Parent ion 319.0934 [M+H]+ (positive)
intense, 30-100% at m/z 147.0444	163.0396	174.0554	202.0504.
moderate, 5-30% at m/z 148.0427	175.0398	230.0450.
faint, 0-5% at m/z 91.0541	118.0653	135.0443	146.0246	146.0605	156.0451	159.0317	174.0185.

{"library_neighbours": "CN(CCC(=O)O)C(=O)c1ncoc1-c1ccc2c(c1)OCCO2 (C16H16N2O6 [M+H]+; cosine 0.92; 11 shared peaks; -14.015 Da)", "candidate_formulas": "C18H13F3O2 (-2.0 ppm), C15H14N2O6 (+2.9 ppm), C11H13F3N6S (-4.2 ppm); 75 CHNOPSFCl formulas within 10 ppm", "formula": "C15H14N2O6", "smiles": "CC(NC(=O)c1ncoc1-c1ccc2c(c1)OCCO2)C(=O)O", "instrument": "Bruker timsTOF Pro 2", "collision_energy": "40 eV", "ccs": "168.3"}
